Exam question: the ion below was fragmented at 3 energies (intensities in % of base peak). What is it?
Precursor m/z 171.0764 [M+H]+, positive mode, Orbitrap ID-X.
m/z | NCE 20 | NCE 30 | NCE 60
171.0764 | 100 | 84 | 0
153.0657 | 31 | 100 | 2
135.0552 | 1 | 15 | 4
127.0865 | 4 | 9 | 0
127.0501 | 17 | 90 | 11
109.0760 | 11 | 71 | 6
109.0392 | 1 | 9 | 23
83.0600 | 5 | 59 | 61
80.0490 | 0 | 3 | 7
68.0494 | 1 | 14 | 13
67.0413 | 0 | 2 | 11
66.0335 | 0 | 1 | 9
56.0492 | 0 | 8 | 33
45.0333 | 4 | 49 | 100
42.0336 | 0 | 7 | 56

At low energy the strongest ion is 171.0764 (C7H11N2O3+), but at high energy 45.0333 (C2H5O+) outgrows it.
1. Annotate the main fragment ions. 153.0657 C7H9N2O2+, 135.0552 C7H7N2O+, 127.0501 C5H7N2O2+, 109.0760 C6H9N2+, 109.0392 C5H5N2O+, 83.0600 C4H7N2+, 45.0333 C2H5O+
2. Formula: C7H10N2O3
3. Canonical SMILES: Cc1c(C(=O)O)cnn1CCO
4. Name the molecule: 1-(2-hydroxyethyl)-5-methyl-1H-pyrazole-4-carboxylic acid
